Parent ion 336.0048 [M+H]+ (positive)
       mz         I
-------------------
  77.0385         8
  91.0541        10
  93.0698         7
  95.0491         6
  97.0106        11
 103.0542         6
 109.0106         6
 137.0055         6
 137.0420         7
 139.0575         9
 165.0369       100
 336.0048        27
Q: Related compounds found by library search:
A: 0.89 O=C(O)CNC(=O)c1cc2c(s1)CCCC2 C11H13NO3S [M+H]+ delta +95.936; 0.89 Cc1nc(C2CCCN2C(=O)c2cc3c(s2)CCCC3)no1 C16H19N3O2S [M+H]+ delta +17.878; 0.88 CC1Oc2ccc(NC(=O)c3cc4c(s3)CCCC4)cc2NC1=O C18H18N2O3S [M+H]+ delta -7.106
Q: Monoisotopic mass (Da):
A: 334.9979
Q: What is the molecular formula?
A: C15H14BrNOS
Q: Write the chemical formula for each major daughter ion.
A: 165.0369 C9H9OS+; 139.0575 C8H11S+; 137.0420 C8H9S+; 137.0055 C7H5OS+; 109.0106 C6H5S+; 97.0106 C5H5S+; 77.0385 C6H5+
Q: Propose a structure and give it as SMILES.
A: O=C(Nc1ccc(Br)cc1)c1cc2c(s1)CCCC2
Q: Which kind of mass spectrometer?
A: Orbitrap ID-X, MSn scans merged into one pseudo-MS2
Q: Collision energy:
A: NCE 20/40/45/60 merged
